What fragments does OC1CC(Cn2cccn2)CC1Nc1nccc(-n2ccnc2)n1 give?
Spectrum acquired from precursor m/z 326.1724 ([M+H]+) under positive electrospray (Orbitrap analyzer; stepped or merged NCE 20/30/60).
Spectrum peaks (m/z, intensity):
ABUNDANT	69.045; 79.054; 162.077; 240.124; 308.162; 326.172
LESS ABUNDANT	77.038; 94.040; 95.049; 135.066; 147.092; 174.078; 258.135
LOW ABUNDANCE	81.045; 93.045; 105.045; 119.085; 120.056; 165.102; 212.093
